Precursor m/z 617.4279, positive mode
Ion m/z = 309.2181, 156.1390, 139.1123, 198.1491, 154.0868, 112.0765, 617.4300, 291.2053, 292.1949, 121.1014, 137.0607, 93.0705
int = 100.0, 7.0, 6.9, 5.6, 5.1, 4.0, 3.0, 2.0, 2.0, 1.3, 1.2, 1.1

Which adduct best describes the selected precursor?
[2M+H]+
Based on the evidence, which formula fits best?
C17H28N2O3
List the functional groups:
amide, lactam
Structure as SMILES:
CC1(C)C(NC(=O)CC2CCCCC(=O)N2)C2CCCOC21
Instrument:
Bruker timsTOF Pro 2
Energy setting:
stepped 20/40/60 eV
CCS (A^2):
249.9
